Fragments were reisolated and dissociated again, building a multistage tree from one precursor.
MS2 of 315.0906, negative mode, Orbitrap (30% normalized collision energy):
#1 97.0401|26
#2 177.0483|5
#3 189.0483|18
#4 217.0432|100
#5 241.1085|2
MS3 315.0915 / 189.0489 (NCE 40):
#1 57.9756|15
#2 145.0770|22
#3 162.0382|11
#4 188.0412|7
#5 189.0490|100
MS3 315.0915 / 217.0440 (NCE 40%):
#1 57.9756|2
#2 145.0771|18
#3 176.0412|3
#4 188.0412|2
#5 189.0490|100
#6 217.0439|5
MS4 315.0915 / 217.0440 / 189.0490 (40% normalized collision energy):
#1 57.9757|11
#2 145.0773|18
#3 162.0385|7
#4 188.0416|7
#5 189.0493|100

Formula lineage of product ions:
C15H15N4O2S-, minus C5H6N2O2 gives C10H9N2S-
C15H15N4O2S-, minus C4H6N2O gives C11H9N2OS-, minus CO gives C10H9N2S-
{"adduct": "[M-H]-", "formula": "C15H16N4O2S", "smiles": "Cc1cc(NC(=O)CSc2nc3cc(C)c(C)cc3[nH]2)no1", "name": "2-[(5,6-dimethyl-1H-benzimidazol-2-yl)sulfanyl]-N-(5-methyl-1,2-oxazol-3-yl)acetamide"}
